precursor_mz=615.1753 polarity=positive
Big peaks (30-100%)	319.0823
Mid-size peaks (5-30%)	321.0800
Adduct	[2M+Na]+
Neutral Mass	296.0928
Formula	C14H17ClN2O3
Instrument	Bruker timsTOF Pro 2
Collision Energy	stepped 20/40/60 eV
Ccs	227.0
